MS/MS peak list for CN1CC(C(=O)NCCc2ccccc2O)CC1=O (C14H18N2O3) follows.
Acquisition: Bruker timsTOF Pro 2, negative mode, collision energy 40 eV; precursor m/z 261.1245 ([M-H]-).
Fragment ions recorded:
tall [>30%] at m/z 141.0667 [C6H9N2O2-],136.0765 [C8H10NO-],119.0508 [C8H7O-],98.0250 [C4H4NO2-].
medium [5-30%] at m/z 107.0506 [C7H7O-].
Ion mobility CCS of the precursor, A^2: 170.3
